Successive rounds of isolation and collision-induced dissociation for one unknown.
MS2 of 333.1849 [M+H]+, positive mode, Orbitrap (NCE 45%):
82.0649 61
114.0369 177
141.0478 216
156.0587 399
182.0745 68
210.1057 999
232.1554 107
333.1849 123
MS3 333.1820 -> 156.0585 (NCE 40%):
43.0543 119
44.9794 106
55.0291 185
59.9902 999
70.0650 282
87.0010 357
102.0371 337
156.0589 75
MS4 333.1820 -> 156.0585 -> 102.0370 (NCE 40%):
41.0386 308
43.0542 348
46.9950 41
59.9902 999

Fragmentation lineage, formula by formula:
C16H25N6S+ -(C10H15N3)-> C6H10N3S+ -(C2H2N2)-> C4H8NS+
Write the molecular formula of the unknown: C16H24N6S. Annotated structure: Cc1cnc(N(C)C2CCCN(c3nc(C(C)C)ns3)C2)nc1.
